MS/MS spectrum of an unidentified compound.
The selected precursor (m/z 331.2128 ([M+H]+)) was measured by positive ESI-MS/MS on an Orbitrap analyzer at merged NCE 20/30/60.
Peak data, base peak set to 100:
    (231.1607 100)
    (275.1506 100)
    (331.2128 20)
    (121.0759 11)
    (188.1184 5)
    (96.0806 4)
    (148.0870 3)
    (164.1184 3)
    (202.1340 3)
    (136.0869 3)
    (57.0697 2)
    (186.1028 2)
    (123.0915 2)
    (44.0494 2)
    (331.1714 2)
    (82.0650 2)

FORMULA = C18H26N4O2
GROUPS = aniline nitrogen; carbamate; pyrrolidine
SMILES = n1nc(N2CC3CN(C(=O)OC(C)(C)C)CC3C2)cc2c1CCC2
